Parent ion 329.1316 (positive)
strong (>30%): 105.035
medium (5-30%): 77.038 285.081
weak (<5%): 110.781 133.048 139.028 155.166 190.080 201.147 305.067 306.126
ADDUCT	[M+H]+
NEUTRAL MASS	328.1245
CANDIDATE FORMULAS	C18H20N2O2S (-0.7 ppm), C13H20F4N2OS (+3.3 ppm), C14H16N8S (+7.5 ppm); 60 CHNOPSFCl formulas within 10 ppm
FORMULA	C18H20N2O2S
SMILES	CCNC(=O)c1c(NC(=O)c2ccccc2)sc2c1CCCC2
NAME	2-benzamido-N-ethyl-4,5,6,7-tetrahydro-1-benzothiophene-3-carboxamide
INSTRUMENT	Bruker timsTOF Pro 2
COLLISION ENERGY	40 eV
CCS	249.5
